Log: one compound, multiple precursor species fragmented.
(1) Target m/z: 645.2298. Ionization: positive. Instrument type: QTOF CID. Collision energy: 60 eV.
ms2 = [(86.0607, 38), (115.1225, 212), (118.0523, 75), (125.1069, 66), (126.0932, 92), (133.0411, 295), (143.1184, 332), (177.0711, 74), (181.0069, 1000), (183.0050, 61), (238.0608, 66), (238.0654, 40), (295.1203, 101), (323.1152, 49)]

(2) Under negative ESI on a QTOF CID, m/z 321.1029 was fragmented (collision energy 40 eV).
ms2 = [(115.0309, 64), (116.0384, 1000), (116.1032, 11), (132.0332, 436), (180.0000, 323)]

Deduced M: 322.1113 from 645.2298 as [2M+H]+; 322.1102 from 321.1029 as [M-H]-.
1. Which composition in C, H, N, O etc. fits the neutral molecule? C14H18N4O3S
2. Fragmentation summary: from the [M-H]- precursor, 180.0000 C7H4N2O2S-; 116.0384 C7H4N2-; 115.0309 C7H3N2-
3. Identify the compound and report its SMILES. N1(S(=O)(=O)c2c[nH]c3ncccc23)CCN(C)C(=O)C1(C)C
